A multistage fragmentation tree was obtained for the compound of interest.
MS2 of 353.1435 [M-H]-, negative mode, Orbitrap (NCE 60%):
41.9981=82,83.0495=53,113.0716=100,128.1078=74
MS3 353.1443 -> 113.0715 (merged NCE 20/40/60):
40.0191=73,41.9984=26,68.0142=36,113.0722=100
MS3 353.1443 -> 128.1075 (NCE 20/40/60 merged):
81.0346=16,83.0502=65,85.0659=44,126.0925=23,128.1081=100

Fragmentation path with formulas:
C18H23ClFN2O2- -(C13H14ClFO)-> C5H9N2O-
C18H23ClFN2O2- -(C11H9ClFNO)-> C7H14NO-
Best-fit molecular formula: C18H24ClFN2O2
Compound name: 3-[3-(3-chloro-4-fluorophenyl)cyclobutyl]-1-[(1-hydroxycyclopentyl)methyl]-1-methylurea
Elucidated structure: CN(CC1(O)CCCC1)C(=O)NC1CC(c2ccc(F)c(Cl)c2)C1
